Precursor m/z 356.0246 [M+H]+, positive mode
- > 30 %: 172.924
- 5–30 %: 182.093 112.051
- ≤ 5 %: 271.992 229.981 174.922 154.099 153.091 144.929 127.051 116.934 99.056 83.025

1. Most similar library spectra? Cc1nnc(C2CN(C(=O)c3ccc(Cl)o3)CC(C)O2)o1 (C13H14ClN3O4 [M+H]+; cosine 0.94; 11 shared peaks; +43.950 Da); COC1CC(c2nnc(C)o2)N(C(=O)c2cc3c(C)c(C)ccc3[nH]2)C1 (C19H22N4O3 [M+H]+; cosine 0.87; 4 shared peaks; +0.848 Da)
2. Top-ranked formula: C13H14BrN3O4
3. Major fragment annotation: 182.093 C8H12N3O2+; 172.924 C5H2BrO2+; 112.051 C4H6N3O+
4. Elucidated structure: C1(c2nnc(C)o2)CN(C(=O)c2ccc(Br)o2)CC(C)O1
5. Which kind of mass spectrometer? Bruker timsTOF Pro 2
6. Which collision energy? 40 eV
7. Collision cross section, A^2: 168.2
